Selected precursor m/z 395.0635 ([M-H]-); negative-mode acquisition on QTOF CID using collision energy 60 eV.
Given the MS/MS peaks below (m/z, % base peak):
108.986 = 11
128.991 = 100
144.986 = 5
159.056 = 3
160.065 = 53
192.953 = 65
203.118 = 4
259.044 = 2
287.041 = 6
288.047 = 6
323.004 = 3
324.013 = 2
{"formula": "C18H18ClFN2O3S", "name": "4-chloro-3-fluoro-N-(2-oxo-1-propyl-1,2,3,4-tetrahydroquinolin-6-yl)benzene-1-sulfonamide", "smiles": "CCCN1C(=O)CCc2cc(NS(=O)(=O)c3ccc(Cl)c(F)c3)ccc21"}
